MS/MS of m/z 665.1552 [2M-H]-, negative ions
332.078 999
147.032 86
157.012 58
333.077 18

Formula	C14H14F3NO5
Smiles	COC(=O)C1(CNC(=O)c2cccc(O)c2OC(F)(F)F)CC1
Instrument	Bruker timsTOF Pro 2
Collision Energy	stepped 20/40/60 eV
Ccs	238.4
